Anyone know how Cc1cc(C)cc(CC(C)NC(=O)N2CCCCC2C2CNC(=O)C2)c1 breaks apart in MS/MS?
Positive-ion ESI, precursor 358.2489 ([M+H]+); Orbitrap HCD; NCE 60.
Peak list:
* [67.0539, 0.12] C5H7+
* [70.0648, 0.06] C4H8N+
* [84.0804, 0.36] C5H10N+
* [119.0851, 0.08] C9H11+
* [124.1116, 0.18] C8H14N+
* [150.0910, 0.11] C9H12NO+
* [152.1066, 1.00] C9H14NO+
* [169.1332, 0.40] C9H17N2O+
